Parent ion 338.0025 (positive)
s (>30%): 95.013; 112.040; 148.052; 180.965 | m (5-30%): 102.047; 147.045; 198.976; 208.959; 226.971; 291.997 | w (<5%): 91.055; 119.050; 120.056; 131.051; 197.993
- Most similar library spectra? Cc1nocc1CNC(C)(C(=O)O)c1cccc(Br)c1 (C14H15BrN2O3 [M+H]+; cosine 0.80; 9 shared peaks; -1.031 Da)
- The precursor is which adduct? [M+H]+
- Calculate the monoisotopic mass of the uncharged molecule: 336.9950
- Molecular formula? C14H12BrNO4
- Label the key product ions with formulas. 148.052 C9H8O2+; 112.040 C5H6NO2+; 95.013 C5H3O2+
- If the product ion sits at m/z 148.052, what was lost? C5H5BrNO2
- Groups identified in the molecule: carboxylic acid, amide, benzene ring, furan, aryl bromide
- Inferred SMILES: CC(NC(=O)c1ccco1)(C(=O)O)c1cccc(Br)c1
- Which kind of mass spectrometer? Bruker timsTOF Pro 2
- Collision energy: 20/40/60 eV combined
- CCS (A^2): 237.9
